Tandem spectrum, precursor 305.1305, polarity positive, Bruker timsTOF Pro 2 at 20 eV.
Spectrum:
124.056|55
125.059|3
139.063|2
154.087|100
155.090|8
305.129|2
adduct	[M+H]+
formula	C16H17FN2O3
groups	amide; methoxy; aniline nitrogen; benzene ring; aryl fluoride
smiles	COc1ccc(NC(=O)CNc2ccccc2F)c(OC)c1
name	N-(2,4-dimethoxyphenyl)-2-[(2-fluorophenyl)amino]acetamide
